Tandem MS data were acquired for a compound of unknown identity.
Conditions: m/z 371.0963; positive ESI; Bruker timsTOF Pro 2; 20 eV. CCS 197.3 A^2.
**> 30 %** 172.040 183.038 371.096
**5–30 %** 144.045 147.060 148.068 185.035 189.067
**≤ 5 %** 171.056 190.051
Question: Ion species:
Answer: [M+H]+
Question: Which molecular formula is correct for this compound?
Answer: C20H16ClFN2O2
Question: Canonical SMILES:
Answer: O=C(NC1CC(c2ccc(F)c(Cl)c2)C1)c1cc2ccccc2c(=O)[nH]1
